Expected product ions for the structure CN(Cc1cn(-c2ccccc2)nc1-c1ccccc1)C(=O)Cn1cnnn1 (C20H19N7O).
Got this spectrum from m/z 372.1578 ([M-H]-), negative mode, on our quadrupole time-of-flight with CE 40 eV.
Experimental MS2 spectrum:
strong (>30%): 219.0930 [C15H11N2-]
medium (5-30%): 159.0928 [C10H11N2-] 116.0548 116.0503
